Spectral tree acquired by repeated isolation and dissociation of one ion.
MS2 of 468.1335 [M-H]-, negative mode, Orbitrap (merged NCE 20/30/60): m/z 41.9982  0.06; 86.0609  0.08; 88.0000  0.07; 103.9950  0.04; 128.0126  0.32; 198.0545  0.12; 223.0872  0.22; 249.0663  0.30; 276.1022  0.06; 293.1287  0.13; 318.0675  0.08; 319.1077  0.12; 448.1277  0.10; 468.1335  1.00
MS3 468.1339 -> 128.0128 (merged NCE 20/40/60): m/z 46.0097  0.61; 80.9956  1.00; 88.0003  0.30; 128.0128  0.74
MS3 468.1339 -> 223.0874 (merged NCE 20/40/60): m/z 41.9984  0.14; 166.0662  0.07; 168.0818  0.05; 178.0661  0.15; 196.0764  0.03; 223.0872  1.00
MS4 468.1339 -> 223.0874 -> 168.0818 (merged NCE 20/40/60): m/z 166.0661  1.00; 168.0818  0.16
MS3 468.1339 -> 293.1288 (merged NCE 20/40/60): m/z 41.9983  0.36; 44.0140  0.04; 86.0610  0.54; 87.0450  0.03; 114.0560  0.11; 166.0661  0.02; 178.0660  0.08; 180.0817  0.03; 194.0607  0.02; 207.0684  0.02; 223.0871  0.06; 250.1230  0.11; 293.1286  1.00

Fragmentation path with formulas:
C22H19F5N3O3- -(C19H17FN2O3)-> C3H2F4N-
Based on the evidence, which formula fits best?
C22H20F5N3O3
Translate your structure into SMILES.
CC(C)(C(=O)NCC(F)(F)C(F)(F)F)C(=O)NC1C(=O)Nc2ccccc2-c2ccccc21
